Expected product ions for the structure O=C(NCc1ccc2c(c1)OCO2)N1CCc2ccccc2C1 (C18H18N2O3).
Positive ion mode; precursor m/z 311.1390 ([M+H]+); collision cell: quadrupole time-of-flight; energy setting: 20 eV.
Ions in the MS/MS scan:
160.0762:100 135.0446:58 311.1391:12 189.1026:9 134.0970:6
Collision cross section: 175.4
